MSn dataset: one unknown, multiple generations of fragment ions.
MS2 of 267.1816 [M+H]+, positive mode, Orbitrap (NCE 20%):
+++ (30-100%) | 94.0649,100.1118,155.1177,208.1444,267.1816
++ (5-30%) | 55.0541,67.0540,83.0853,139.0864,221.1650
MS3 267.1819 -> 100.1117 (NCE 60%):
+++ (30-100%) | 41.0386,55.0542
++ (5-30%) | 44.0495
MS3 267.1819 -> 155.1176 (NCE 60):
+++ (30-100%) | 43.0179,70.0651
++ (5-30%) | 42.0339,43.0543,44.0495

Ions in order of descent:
C13H23N4O2+ -(C7H9N3O2)-> C6H14N+
formula: C13H22N4O2
smiles: CC(C)CC(O)CNC(=O)Cn1cc(C2CC2)nn1
